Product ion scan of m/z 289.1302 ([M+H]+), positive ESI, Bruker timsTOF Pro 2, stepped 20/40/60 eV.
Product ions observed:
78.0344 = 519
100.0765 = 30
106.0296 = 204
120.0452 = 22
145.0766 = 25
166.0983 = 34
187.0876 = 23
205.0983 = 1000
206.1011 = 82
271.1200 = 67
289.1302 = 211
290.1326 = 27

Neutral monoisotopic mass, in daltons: 288.1222. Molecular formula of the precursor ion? C14H17N4O3+. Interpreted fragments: 271.1200 C14H15N4O2+; 205.0983 C11H13N2O2+; 166.0983 C8H12N3O+; 106.0296 C6H4NO+; 78.0344 C5H4N+. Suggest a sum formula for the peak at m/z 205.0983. C11H13N2O2+. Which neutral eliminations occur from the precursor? H2O (water) to 271.1200. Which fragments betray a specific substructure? 100.0765 = methylene-morpholinium. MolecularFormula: C14H16N4O3. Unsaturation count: 9. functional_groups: amide, pyridine, morpholine. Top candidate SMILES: C1(c2nc(C)no2)C(C)OCCN1C(=O)c1ccccn1.
